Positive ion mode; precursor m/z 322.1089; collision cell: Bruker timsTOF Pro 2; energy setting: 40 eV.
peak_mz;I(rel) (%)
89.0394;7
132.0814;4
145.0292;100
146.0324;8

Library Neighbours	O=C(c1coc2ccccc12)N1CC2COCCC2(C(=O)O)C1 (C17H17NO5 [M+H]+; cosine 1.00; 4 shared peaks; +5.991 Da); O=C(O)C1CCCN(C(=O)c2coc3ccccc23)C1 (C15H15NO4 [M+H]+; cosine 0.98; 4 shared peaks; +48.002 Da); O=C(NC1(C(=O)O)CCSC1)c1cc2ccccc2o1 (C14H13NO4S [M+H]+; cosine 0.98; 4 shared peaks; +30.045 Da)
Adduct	[M+H]+
Candidate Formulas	C17H20FNS2 (-1.5 ppm), C11H17ClFN5O3 (+3.8 ppm), C19H15NO4 (+4.7 ppm), C19H16ClN3 (-5.1 ppm), C11H16F5NO4 (+5.2 ppm); 57 CHNOPSFCl formulas within 10 ppm
Formula	C19H15NO4
Smiles	c12ccccc1oc(C(=O)N1CCc3ccccc3C1C(=O)O)c2
